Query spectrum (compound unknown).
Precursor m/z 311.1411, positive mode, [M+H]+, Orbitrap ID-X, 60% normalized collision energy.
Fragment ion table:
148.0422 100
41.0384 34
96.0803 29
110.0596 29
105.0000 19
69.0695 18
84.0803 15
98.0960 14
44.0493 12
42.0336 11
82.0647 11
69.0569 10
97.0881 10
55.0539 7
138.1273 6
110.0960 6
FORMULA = C15H22N2O3S
GROUPS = sulfonamide; pyridine; piperidine
SMILES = Cc1cccc(OCC2CCCN(S(=O)(=O)C3CC3)C2)n1
